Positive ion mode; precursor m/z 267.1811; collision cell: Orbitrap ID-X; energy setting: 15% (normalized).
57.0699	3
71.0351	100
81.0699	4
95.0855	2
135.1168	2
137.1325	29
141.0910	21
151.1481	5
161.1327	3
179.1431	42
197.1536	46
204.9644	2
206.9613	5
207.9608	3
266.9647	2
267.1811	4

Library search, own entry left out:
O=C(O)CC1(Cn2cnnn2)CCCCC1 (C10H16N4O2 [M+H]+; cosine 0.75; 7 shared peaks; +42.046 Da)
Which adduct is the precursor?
[M+H]+
State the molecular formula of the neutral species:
C13H22N4O2
Substructure-indicative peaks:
57.0699 = butyl cation
DBE:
5
Translate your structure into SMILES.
C(C)(C)(C)C1CCC(CC(=O)O)(n2cnnn2)CC1
